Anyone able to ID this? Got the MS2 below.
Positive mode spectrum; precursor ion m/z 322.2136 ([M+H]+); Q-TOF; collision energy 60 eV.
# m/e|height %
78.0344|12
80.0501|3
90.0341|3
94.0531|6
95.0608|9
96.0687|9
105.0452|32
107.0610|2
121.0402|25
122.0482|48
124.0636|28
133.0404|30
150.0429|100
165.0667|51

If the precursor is [M+H]+, then M = 322.2136 - 1.0073 = 321.2063 Da.
Searched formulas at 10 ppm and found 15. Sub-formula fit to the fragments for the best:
C10H27N9OS +1.2 ppm, 30%
C17H27N3O3 +3.4 ppm, 100%
C12H28ClN7O +6.0 ppm, 30%
C11H28N7O2P +6.6 ppm, 57%
C10H24FN9O2 +8.2 ppm, 57%
C17H27N3O3 was retained as the molecular formula: +3.4 ppm, RDBE 6, best fragment agreement.
Breaking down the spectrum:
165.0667 C8H9N2O2+, loss of C9H19NO
150.0429 C7H6N2O2+, loss of C10H22NO
133.0404 C7H5N2O+, loss of C10H23NO2
124.0636 C6H8N2O+, loss of C11H20NO2
122.0482 C6H6N2O+, loss of C11H22NO2
121.0402 C6H5N2O+, loss of C11H23NO2
105.0452 C6H5N2+, loss of C11H23NO3
95.0608 C5H7N2+, loss of C12H21NO3
78.0344 C5H4N+, loss of C12H24N2O3
Structural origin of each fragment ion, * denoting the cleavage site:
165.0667 *C(=O)Nc1ccc(OC)nc1C
133.0404 *C(=O)Nc1ccc(*)nc1C
105.0452 *Nc1ccc(*)nc1C
Best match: C1(CC(C)C)CC(NC(=O)Nc2ccc(OC)nc2C)CCO1 [C17H27N3O3]
